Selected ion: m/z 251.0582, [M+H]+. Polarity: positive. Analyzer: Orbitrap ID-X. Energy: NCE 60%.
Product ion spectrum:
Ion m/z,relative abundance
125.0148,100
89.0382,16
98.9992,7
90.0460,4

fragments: 125.0148 C7H6Cl+, 90.0460 C7H6+, 89.0382 C7H5+
diagnostic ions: 125.0148 = chlorobenzyl
formula: C12H11ClN2O2
rdbe: 8
smiles: Cc1nn(Cc2cccc(Cl)c2)cc1C(=O)O
